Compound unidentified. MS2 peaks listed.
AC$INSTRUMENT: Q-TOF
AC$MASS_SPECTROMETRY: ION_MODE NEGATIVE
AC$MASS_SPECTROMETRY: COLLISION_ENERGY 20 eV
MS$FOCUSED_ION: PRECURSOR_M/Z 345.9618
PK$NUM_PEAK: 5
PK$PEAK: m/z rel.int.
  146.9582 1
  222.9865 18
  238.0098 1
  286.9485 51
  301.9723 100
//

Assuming [M-H]-, subtracting the adduct gives 345.9618 + 1.0073 = 346.9691 Da for the neutral.
Elemental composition C12H10ClNO5S2 (+0.5 ppm, RDBE 8), picked from 89 formulas within 10 ppm.
Here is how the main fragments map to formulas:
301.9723 C11H9ClNO3S2-, loss of carbon dioxide (CO2)
286.9485 C10H6ClNO3S2-, loss of C2H3O2
Observed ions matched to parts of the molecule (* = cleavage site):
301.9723 *c1c(Cl)ccc(OC)c1NS(=O)(=O)c1ccsc1
286.9485 *Oc1ccc(Cl)c(*)c1NS(=O)(=O)c1ccsc1
Result: 6-chloro-3-methoxy-2-(thiophene-3-sulfonamido)benzoic acid | C12H10ClNO5S2 | COc1ccc(Cl)c(C(=O)O)c1NS(=O)(=O)c1ccsc1
